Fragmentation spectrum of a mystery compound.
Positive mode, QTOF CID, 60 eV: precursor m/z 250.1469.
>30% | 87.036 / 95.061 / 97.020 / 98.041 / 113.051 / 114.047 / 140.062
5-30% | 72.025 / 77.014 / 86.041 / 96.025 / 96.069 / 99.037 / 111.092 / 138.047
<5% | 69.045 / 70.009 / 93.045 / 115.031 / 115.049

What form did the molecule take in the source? [M+H]+
Formula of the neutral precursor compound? C12H16FN5
What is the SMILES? c1cnc(C(C)C)n1CCNc1ncc(F)cn1
